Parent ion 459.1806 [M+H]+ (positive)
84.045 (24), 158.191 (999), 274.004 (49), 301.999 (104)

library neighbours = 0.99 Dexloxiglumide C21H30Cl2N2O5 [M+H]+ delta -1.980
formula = C22H32Cl2N2O4
precursor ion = C22H33Cl2N2O4+
fragments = 301.999 C12H10Cl2NO4+, 274.004 C11H10Cl2NO3+, 158.191 C10H24N+
class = Carboxylic acids and derivatives / Amino acids, peptides, and analogues
smiles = c1cc(Cl)c(Cl)cc1C(=O)NC(CCC(=O)O)C(=O)N(CCCCC)CCCCC
name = Lorglumide
instrument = Orbitrap ID-X
collision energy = 15% (normalized)
